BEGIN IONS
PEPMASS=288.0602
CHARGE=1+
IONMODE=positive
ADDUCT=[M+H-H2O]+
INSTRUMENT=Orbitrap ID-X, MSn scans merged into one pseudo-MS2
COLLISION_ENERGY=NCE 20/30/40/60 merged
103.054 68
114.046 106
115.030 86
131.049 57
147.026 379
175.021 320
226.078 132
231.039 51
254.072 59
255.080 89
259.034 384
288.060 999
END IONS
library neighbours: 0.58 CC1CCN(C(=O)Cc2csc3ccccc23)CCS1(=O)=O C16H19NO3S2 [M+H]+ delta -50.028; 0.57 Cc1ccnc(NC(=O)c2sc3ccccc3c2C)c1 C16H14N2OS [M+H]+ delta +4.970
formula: C14H12FN3O2S
fragments: 175.021 C10H7OS+, 147.026 C9H7S+, 114.046 C4H5FN3+
smiles: OC(CNc1ncc(F)cn1)c1ccc(-c2ccco2)s1
